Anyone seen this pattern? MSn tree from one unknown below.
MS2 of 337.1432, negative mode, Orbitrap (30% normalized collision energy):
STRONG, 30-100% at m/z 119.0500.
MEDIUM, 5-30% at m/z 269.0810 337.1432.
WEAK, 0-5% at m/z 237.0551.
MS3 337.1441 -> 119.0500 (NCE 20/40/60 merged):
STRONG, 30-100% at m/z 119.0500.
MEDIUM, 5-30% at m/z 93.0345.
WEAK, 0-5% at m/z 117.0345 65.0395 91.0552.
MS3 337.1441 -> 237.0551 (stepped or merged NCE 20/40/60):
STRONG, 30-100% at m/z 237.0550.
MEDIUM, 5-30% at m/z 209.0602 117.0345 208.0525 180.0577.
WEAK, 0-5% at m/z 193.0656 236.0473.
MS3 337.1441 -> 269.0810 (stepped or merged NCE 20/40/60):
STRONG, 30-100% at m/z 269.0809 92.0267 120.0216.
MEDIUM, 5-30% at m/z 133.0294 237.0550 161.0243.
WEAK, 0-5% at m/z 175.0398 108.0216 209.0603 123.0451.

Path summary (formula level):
C21H21O4- -(C13H14O3)-> C8H7O-
C21H21O4- -(C6H12O)-> C15H9O3-
C21H21O4- -(C5H8)-> C16H13O4-
Question: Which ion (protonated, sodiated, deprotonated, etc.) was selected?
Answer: [M-H]-
Question: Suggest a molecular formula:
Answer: C21H22O4
Question: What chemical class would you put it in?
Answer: Flavans
Question: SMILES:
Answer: COc1cc2c(cc1CC=C(C)C)C(=O)CC(c1ccc(O)cc1)O2
Question: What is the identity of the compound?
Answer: Bavachinin
Question: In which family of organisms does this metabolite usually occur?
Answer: Fabaceae
